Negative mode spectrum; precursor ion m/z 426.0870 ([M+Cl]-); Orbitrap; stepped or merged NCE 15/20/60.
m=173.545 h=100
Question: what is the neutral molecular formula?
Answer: C16H20F3N3O3S
